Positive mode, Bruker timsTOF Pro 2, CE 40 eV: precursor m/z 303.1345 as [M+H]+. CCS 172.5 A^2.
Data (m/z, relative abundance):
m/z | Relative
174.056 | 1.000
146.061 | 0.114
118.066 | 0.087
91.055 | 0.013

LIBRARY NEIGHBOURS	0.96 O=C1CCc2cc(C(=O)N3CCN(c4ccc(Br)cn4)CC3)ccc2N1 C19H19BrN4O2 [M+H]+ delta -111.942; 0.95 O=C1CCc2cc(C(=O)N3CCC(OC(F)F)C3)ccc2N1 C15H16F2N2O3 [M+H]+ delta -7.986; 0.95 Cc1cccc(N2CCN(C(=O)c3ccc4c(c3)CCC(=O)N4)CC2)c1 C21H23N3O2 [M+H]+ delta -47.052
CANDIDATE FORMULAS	C16H18N2O4 (+1.9 ppm), C12H25F2O2PS (-2.9 ppm), C12H22F3O3P (+4.5 ppm), C11H24FO6P (-7.4 ppm), C16H19ClN4 (-8.6 ppm); 41 CHNOPSFCl formulas within 10 ppm
FORMULA	C16H18N2O4
NAME	1-(2-oxo-1,2,3,4-tetrahydroquinoline-6-carbonyl)piperidine-3-carboxylic acid
SMILES	O=C1CCc2cc(C(=O)N3CCCC(C(=O)O)C3)ccc2N1
